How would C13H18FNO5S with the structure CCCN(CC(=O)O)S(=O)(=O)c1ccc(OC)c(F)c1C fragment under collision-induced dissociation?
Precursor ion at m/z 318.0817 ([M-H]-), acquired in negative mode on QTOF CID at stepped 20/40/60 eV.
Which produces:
(89.0403, 5)
(91.0559, 7)
(93.0352, 3)
(104.0273, 7)
(119.0505, 20)
(124.0333, 12)
(139.0566, 47)
(203.0187, 100)
(260.0778, 8)
(318.0833, 12)
